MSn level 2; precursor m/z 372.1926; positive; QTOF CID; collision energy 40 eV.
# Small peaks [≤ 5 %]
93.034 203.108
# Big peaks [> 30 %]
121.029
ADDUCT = [M+H]+
FORMULA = C20H25N3O4
FRAGMENTS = 203.108 C13H15O2+, 121.029 C7H5O2+, 93.034 C6H5O+
NAME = (3R,5R)-1-[4-(cyclohexyloxy)benzoyl]-5-(5-methyl-1,3,4-oxadiazol-2-yl)pyrrolidin-3-ol
SMILES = Cc1nnc(C2CC(O)CN2C(=O)c2ccc(OC3CCCCC3)cc2)o1
